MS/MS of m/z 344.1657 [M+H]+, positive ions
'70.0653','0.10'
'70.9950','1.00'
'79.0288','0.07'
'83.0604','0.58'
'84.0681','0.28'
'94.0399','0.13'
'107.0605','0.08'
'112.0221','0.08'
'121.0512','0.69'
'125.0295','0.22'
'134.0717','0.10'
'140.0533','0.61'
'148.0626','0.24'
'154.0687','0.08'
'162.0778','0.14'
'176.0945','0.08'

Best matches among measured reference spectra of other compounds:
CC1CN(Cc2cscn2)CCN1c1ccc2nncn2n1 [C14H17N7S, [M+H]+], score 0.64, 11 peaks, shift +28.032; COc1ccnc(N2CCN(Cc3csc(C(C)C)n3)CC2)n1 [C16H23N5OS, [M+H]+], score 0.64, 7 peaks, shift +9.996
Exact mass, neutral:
343.1579
Formula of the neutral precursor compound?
C16H21N7S
Precursor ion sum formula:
C16H22N7S+
Deduced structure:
CCCc1nc(CN2CCN(c3ccc4nncn4n3)CC2)cs1
Instrument:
Bruker timsTOF Pro 2
CE:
60 eV
CCS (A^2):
190.0
